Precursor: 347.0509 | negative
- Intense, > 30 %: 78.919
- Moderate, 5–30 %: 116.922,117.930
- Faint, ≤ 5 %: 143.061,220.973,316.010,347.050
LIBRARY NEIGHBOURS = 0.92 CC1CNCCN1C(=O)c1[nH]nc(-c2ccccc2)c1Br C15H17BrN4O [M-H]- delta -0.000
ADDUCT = [M-H]-
NEUTRAL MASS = 348.0586
FORMULA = C15H17BrN4O
FRAGMENTS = 316.010 C14H11BrN3O-, 143.061 C9H7N2-, 78.919 Br-
GROUPS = amide; primary amine; benzene ring; pyrrolidine; pyrazole; aryl bromide
SMILES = c1(Br)c(-c2ccccc2)n[nH]c1C(=O)N1CCC(CN)C1
INSTRUMENT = Bruker timsTOF Pro 2
COLLISION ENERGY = 60 eV
CCS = 176.8
